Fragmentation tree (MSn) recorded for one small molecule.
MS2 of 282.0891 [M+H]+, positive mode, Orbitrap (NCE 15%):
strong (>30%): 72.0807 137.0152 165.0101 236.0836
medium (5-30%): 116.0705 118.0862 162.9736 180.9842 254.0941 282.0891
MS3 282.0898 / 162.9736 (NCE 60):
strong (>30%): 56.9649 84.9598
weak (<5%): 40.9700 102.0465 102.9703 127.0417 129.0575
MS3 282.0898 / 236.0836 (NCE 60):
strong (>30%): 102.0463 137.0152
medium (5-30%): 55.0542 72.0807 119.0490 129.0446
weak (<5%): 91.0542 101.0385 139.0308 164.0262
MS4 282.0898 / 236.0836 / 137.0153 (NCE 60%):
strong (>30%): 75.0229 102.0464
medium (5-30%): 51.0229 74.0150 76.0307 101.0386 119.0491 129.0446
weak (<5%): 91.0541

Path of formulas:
C14H17ClNO3+, minus CH2O2 gives C13H15ClNO+, minus C5H9NO gives C8H6Cl+
1. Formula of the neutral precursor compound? C14H16ClNO3
2. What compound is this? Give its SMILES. CC(C)C(NC(=O)C1Cc2ccc(Cl)cc21)C(=O)O
